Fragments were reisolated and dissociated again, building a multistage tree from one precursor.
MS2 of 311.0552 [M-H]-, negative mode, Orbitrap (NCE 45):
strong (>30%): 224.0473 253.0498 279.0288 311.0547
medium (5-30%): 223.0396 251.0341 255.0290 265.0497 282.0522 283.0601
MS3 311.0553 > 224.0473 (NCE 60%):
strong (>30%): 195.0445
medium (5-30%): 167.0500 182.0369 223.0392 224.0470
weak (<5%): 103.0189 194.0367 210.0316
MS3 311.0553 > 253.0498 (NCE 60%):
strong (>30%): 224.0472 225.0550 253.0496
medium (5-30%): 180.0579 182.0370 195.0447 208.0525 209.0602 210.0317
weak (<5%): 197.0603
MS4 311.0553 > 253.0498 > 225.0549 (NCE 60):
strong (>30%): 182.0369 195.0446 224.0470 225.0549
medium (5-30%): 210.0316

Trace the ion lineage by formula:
C17H11O6- -(C3H3O3)-> C14H8O3-
C17H11O6- -(C2H2O2)-> C15H9O4- -(CO)-> C14H9O3-
What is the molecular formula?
C17H12O6
NP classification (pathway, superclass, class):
Polyketides / Polycyclic aromatic polyketides
Best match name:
aloesaponarin I
Elucidated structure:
COC(=O)c1c(O)cc2c(c1C)C(=O)c1c(O)cccc1C2=O
Commonly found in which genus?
Aloe
